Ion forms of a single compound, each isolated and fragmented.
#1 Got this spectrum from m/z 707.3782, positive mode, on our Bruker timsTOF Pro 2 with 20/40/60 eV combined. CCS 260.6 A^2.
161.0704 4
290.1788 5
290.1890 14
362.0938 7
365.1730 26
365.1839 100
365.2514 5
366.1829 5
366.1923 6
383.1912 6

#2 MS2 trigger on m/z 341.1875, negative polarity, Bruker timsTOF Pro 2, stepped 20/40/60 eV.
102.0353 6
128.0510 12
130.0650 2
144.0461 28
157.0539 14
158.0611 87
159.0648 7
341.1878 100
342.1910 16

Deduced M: 342.1945 from 707.3782 as [2M+Na]+, 342.1948 from 341.1875 as [M-H]-.
So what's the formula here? C20H26N2O3. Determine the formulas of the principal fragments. from the [2M+Na]+ precursor, 365.1839 C20H26N2NaO3+. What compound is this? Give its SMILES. CC(C)(C)C1OCCC1CNC(=O)Cn1ccc(=O)c2ccccc21.
